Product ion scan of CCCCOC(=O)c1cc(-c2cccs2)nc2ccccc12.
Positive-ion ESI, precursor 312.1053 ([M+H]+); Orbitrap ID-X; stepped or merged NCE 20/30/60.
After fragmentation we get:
110.9895 : 7%; 128.0491 : 9% C9H6N+; 146.0594 : 6% C9H8NO+; 185.0273 : 4%; 212.0524 : 9% C13H10NS+; 228.0475 : 11% C13H10NOS+;
256.0427 : 86% C14H10NO2S+; 256.0735 : 4%; 312.1053 : 100% C18H18NO2S+
